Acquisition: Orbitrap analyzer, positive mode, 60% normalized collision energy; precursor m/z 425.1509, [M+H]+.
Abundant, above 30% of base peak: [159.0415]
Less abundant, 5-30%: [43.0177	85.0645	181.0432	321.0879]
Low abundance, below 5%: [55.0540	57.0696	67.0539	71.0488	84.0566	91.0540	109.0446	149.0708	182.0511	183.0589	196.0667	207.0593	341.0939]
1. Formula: C21H23F3N2O2S
2. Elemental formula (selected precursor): C21H24F3N2O2S+
3. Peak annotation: 159.0415 C8H6F3+; 85.0645 C5H9O+; 43.0177 C2H3O+
4. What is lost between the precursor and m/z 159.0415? C13H18N2O2S
5. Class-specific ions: 57.0696 = butyl cation
6. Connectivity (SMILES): O=c1nc(SCc2ccc(C(F)(F)F)cc2)c2c(n1CC1CCCO1)CCCC2
